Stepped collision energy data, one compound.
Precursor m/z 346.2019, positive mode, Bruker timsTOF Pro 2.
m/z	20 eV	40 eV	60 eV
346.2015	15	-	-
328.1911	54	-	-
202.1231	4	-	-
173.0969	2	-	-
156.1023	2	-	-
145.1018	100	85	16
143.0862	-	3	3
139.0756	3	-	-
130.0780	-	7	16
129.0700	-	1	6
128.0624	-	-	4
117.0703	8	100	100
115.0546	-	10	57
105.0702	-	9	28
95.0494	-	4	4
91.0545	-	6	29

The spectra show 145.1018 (C11H13+) as the strongest signal at low energy, with 117.0703 (C9H9+) taking its place at high energy.
ADDUCT	[M+H]+
FRAGMENTS	328.1911 C20H26NO3+, 145.1018 C11H13+, 130.0780 C10H10+, 117.0703 C9H9+, 115.0546 C9H7+, 105.0702 C8H9+, 91.0545 C7H7+
FORMULA	C20H27NO4
SMILES	C1CC(C(CNC(=O)C2(c3ccccc3C)CCC2)C(=O)O)CCO1
